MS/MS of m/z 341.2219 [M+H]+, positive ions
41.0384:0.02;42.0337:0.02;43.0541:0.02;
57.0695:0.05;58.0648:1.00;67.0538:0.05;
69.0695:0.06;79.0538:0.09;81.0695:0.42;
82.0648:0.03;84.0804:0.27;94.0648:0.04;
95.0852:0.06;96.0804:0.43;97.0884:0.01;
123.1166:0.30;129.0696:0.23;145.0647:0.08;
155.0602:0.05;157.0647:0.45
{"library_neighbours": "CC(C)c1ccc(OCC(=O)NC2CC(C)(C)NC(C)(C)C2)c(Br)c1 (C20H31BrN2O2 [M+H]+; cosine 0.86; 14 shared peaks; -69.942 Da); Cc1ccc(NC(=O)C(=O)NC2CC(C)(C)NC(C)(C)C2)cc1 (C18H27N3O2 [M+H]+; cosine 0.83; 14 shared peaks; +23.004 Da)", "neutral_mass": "340.2151", "formula": "C21H28N2O2", "precursor_ion": "C21H29N2O2+", "diagnostic_ions": "84.0804 = tetrahydropyridinium (piperidine type)", "smiles": "CC1(C)CC(NC(=O)COc2ccc3ccccc3c2)CC(C)(C)N1", "instrument": "Orbitrap ID-X", "collision_energy": "NCE 60"}
